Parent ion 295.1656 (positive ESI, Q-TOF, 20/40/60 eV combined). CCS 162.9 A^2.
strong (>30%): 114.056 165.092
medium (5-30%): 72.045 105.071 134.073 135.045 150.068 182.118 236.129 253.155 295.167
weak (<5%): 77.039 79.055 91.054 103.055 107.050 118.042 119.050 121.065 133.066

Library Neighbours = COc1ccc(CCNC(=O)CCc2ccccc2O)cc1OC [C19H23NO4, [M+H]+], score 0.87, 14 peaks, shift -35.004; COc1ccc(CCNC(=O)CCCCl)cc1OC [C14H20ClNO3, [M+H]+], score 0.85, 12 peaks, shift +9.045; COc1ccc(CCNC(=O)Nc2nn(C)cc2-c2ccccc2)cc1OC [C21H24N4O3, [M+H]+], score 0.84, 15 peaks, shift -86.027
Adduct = [M+H]+
Formula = C15H22N2O4
Fragments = 253.155 C13H21N2O3+, 182.118 C10H16NO2+, 165.092 C10H13O2+, 150.068 C9H10O2+, 114.056 C5H8NO2+
Neutral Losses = C2H2O (ketene) to 253.155
Smiles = COc1ccc(CCNC(=O)CCNC(C)=O)cc1OC
